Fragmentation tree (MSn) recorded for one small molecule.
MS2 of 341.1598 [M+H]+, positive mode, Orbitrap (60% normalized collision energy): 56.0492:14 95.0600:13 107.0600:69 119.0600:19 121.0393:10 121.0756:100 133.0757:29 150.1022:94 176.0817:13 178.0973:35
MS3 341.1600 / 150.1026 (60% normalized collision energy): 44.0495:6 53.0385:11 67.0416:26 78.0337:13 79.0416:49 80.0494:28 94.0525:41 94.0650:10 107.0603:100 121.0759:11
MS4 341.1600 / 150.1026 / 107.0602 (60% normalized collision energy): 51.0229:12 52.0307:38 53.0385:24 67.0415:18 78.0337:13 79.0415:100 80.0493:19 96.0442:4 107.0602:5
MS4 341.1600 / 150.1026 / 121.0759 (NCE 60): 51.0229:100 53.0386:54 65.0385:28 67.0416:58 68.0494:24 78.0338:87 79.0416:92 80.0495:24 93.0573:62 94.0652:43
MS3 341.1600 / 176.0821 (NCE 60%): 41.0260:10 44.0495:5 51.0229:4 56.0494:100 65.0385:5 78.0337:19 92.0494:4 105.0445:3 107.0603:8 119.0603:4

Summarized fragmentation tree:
C18H21N4O3+, minus C10H9NO3 gives C8H12N3+, minus C2H5N gives C6H7N2+
C18H21N4O3+, minus C10H9NO3 gives C8H12N3+, minus CH3N gives C7H9N2+
C18H21N4O3+, minus C9H11NO2 gives C9H10N3O+
formula: C18H20N4O3
smiles: CCOc1ccc(NC(=O)N2CCN(c3cccnc3)C(=O)C2)cc1
